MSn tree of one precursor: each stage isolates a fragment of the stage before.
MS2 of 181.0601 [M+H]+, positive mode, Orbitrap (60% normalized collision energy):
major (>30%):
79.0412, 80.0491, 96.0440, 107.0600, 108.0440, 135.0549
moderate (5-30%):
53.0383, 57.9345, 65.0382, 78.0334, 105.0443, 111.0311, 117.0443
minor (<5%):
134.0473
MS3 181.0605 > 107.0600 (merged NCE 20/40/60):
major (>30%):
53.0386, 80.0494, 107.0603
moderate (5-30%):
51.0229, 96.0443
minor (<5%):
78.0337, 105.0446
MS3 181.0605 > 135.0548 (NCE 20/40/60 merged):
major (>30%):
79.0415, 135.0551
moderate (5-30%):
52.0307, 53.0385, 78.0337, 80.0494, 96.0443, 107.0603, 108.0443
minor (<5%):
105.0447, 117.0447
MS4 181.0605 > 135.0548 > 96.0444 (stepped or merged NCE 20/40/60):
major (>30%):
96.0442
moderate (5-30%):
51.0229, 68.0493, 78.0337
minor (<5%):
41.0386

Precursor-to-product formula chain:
C8H9N2O3+ -(C2H2O3)-> C6H7N2+
C8H9N2O3+ -(CH2O2)-> C7H7N2O+ -(C2HN)-> C5H6NO+
{"formula": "C8H8N2O3", "name": "Nicotinuric acid", "smiles": "O=C(O)CNC(=O)c1cccnc1"}
